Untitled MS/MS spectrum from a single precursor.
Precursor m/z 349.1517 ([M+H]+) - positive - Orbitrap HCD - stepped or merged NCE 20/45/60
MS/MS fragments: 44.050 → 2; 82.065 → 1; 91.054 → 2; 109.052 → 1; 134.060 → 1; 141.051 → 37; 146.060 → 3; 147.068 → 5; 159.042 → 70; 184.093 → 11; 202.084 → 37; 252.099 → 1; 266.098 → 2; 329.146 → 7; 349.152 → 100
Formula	C19H19F3N2O
Rdbe	10
Smiles	O=c1cccc2n1CC1CC2CN(Cc2cccc(C(F)(F)F)c2)C1
